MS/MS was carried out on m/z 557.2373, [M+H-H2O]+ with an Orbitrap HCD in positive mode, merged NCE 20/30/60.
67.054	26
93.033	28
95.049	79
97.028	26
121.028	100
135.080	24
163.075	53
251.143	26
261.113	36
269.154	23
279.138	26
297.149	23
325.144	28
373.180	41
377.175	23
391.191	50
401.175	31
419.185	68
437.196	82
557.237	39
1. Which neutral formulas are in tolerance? C29H40Cl2N6S (-1.1 ppm), C28H44Cl2N2O4S (+1.2 ppm), C24H42ClF6O4P (-1.3 ppm), C30H38O11 (-1.4 ppm); 258 CHNOPSFCl formulas within 5 ppm
2. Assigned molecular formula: C30H38O11
3. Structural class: Lipids and lipid-like molecules > Prenol lipids
4. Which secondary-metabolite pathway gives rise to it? Terpenoids; Triterpenoids
5. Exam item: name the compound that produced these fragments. Isochuanliansu
6. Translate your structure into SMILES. CC(=O)OC1CC(O)C23COC(O)C1(C)C2CC(O)C1(C)C2C(=O)CC(c4ccoc4)C2(C)C(OC(C)=O)C(=O)C13
